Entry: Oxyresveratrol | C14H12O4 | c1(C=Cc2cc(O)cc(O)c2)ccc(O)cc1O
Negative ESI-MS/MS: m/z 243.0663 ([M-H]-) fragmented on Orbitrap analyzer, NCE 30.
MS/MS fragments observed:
155.0871:91 157.0659:252 159.0452:246 161.0250:48 173.0609:109 175.0765:999 181.0658:155[C13H9O-] 183.0449:73 185.0244:84 199.0764:740[C13H11O2-] 201.0556:270 215.0711:85[C13H11O3-] 225.0555:514[C14H9O3-] 243.0660:530[C14H11O4-]
